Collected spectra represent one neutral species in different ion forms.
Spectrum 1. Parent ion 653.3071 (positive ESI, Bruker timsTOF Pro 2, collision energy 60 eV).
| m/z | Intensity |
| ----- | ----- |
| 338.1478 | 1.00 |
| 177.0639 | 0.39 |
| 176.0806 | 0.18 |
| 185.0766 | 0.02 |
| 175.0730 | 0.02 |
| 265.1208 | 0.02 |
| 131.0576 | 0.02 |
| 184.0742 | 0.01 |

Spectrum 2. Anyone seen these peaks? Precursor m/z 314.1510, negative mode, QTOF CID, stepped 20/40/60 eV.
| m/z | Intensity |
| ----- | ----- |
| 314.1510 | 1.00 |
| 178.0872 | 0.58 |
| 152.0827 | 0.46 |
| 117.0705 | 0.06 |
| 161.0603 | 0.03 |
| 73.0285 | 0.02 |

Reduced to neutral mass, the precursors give 315.1589 from 653.3071 as [2M+Na]+, 315.1583 from 314.1510 as [M-H]-.
formula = C17H21N3O3
fragments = from the [2M+Na]+ precursor, 338.1478 C17H21N3NaO3+, 176.0806 C7H11N3NaO+
smiles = Cc1cc(C)n(CC(=O)NC(c2ccccc2)C(C)C(=O)O)n1
